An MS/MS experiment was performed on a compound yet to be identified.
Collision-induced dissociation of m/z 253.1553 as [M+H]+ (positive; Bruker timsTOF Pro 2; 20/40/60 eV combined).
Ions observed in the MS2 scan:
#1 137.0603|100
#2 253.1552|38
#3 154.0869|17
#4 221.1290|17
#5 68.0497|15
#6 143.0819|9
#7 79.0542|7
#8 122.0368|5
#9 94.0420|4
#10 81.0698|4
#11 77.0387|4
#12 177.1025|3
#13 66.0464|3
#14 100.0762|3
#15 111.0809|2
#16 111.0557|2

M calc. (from [M+H]+): 253.1553 - 1.0073 = 252.1480 Da
10 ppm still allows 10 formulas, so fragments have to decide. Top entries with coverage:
C13H20N2O3 +2.5 ppm, 100%
C8H21ClN6O +5.9 ppm, 66%
C7H21N6O2P +6.6 ppm, 93%
Top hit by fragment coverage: C13H20N2O3 [+2.5 ppm, RDBE 5]
Fragment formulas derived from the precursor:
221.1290 C12H17N2O2+, loss of methanol (CH4O)
154.0869 C8H12NO2+, loss of C5H9NO
143.0819 C6H11N2O2+, loss of C7H10O
137.0603 C8H9O2+, loss of C5H12N2O
122.0368 C7H6O2+, loss of C6H15N2O
79.0542 C6H7+, loss of C7H14N2O3
68.0497 C4H6N+, loss of C9H15NO3
Product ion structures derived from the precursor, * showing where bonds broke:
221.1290 *C1CNCC1NC(=O)c1oc(CC)cc1C
154.0869 *NC(=O)c1oc(CC)cc1C
143.0819 *C(=O)NC1CNCC1OC
137.0603 *C(=O)c1oc(CC)cc1C
We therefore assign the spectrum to CCc1cc(C)c(C(=O)NC2CNCC2OC)o1, a compound of formula C13H20N2O3.
